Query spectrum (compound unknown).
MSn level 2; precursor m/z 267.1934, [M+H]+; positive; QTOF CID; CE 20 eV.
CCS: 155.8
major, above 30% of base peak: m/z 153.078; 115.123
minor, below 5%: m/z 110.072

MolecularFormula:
C12H22N6O
Any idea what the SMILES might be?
CCn1cnnc1CNC(=O)N1CCN(C)CC1C
